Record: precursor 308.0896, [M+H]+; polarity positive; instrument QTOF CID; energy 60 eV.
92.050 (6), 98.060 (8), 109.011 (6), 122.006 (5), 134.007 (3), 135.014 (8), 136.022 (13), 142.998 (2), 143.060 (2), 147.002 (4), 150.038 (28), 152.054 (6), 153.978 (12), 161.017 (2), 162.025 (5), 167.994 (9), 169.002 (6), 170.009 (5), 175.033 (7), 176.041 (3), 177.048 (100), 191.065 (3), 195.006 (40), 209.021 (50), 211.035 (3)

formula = C14H17N3OS2
fragments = 209.021 C9H9N2S2+; 195.006 C8H7N2S2+; 177.048 C9H9N2S+; 176.041 C9H8N2S+; 175.033 C9H7N2S+; 162.025 C8H6N2S+; 98.060 C5H8NO+
smiles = Cc1nc(SC2CCN(C)C2=O)c2c(C)c(C)sc2n1
